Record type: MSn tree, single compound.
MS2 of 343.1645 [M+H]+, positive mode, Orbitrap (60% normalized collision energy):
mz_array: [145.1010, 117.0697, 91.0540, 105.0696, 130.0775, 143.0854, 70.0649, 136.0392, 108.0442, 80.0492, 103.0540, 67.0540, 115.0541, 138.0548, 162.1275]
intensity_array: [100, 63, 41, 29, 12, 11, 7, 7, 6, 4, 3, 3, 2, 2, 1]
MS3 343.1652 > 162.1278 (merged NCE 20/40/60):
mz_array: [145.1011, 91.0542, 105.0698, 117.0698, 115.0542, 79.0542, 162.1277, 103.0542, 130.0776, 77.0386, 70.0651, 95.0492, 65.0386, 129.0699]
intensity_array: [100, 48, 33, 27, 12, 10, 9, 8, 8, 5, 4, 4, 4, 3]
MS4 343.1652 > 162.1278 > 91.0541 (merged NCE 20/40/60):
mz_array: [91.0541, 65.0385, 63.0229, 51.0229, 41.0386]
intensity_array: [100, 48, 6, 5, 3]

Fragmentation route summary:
C19H23N2O4+ -(C8H7NO4)-> C11H16N+ -(C4H9N)-> C7H7+
1. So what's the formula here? C19H22N2O4
2. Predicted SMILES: CC(O)(CCc1ccccc1)CNC(=O)Nc1ccc2c(c1)OCO2
